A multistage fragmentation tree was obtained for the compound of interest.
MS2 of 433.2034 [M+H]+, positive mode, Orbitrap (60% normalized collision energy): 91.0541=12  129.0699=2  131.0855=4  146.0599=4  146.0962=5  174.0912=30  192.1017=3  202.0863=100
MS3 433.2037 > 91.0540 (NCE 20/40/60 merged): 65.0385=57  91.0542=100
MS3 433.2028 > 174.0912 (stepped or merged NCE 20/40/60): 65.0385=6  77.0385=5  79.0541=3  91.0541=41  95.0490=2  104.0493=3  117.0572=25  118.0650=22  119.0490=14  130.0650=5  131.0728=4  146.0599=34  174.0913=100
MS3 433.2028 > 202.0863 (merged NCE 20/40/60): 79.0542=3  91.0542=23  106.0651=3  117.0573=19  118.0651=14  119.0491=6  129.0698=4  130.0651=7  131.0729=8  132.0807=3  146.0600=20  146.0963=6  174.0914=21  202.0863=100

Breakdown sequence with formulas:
C25H26FN4O2+ -(C18H19FN4O2)-> C7H7+
C25H26FN4O2+ -(C14H14FN3O)-> C11H12NO+
C25H26FN4O2+ -(C13H14FN3)-> C12H12NO2+
1. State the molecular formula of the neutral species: C25H25FN4O2
2. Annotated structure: Cc1ccc(C(=O)N2CCCn3nc(-c4ccc(F)cc4)cc3C2)cc1N1CCCC1=O
